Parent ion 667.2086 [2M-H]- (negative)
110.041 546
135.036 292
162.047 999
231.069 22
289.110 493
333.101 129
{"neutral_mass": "334.1077", "formula": "C15H15FN4O4", "name": "2-{4-[2-(4-fluorophenyl)-2H-1,2,3-triazole-4-carbonyl]morpholin-3-yl}acetic acid", "smiles": "O=C(O)CC1COCCN1C(=O)c1cnn(-c2ccc(F)cc2)n1", "instrument": "Bruker timsTOF Pro 2", "collision_energy": "60 eV", "ccs": "235.0"}
